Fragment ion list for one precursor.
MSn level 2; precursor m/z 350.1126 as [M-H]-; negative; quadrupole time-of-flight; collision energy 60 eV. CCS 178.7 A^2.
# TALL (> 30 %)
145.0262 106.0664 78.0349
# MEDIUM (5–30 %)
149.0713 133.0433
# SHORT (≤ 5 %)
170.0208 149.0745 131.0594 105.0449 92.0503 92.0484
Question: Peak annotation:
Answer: 145.0262 C7H4F3-, 106.0664 C7H8N-, 78.0349 C5H4N-
Question: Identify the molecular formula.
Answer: C17H16F3N3O2
Question: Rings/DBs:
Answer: 10
Question: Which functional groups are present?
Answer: amide; benzene ring; pyridine; trifluoromethyl
Question: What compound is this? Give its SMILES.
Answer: c1cc(C(=O)NCCC(=O)NCc2cccnc2)ccc1C(F)(F)F
